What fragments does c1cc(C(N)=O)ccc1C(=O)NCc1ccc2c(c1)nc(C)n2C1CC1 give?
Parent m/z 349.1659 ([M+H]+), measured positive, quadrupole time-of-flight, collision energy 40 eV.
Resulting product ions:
77.039	37
105.034	455
133.077	106
144.078	72
145.077	228
148.040	280
160.088	200
170.085	146
173.108	145
183.093	35
184.099	51
185.108	999
292.110	37
304.145	118
332.140	277
349.166	353
CCS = 179.1
